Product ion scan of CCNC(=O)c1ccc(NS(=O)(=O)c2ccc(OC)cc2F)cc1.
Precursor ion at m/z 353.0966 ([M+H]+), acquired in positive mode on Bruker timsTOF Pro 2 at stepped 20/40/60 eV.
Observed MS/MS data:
91.042;183 [C6H5N+], 93.058;105, 95.030;36 [C6H4F+], 110.017;35 [C6H3FO+], 119.037;477, 125.040;46 [C7H6FO+], 135.092;62 [C8H11N2+], 141.035;211, 164.095;359, 189.002;180 [C7H6FO3S+], 308.039;249 [C14H11FNO4S+], 353.097;999 [C16H18FN2O4S+]
